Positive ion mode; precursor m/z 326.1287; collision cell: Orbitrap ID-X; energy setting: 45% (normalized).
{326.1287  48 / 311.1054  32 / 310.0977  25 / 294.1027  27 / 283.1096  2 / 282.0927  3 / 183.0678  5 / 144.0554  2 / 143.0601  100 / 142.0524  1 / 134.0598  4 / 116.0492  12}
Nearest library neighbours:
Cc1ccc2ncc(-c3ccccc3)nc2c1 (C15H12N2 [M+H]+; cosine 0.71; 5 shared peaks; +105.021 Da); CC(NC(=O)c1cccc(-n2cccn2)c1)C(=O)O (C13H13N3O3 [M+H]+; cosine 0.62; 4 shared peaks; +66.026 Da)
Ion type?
[M+H]+
State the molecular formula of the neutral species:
C21H15N3O
SMILES:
COc1ccc2ccccc2c1-c1nnc2ccc3ccccc3n12
